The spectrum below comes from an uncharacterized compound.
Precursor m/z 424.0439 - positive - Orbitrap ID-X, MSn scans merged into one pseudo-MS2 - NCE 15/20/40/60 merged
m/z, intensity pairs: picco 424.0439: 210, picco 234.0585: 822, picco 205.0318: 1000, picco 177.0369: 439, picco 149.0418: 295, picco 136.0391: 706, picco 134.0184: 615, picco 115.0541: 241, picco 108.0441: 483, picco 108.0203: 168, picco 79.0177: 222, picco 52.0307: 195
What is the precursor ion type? [M+H]+
Best-fit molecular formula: C19H18ClNO4S2
Report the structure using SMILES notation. O=C(NCCc1cccs1)c1ccc(CS(=O)(=O)Cc2ccccc2Cl)o1
